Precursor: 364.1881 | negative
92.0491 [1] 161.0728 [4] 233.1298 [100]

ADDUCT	[M+HCOO]-
FORMULA	C17H25N3O3
GROUPS	amide; urea; benzene ring; morpholine
SMILES	CC(C)NC(=O)Nc1ccc(C(=O)N2CCOCC2(C)C)cc1
INSTRUMENT	Bruker timsTOF Pro 2
COLLISION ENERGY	40 eV
CCS	199.0
